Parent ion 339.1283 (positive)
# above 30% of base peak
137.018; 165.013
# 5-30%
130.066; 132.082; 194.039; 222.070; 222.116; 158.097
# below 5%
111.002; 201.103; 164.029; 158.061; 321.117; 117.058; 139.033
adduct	[M+H]+
neutral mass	338.1201
formula	C18H18N4OS
fragments	165.013 C7H5N2OS+; 137.018 C6H5N2S+; 130.066 C9H8N+
groups	amide, benzene ring, indole, imidazole, thiazole
name	2-{imidazo[2,1-b][1,3]thiazol-6-yl}-N-[3-(1H-indol-1-yl)propyl]acetamide
smiles	c12nc(CC(=O)NCCCn3ccc4ccccc43)cn1ccs2
instrument	Bruker timsTOF Pro 2
collision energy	40 eV
ccs	173.3
